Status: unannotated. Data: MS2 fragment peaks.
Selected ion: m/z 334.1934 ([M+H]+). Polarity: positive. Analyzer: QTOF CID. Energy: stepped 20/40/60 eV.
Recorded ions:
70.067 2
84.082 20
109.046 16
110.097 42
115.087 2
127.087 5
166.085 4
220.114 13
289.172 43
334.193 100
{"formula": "C18H24FN3O2", "smiles": "NC(=O)C1CCCN1C1CCN(C(=O)Cc2ccccc2F)CC1"}
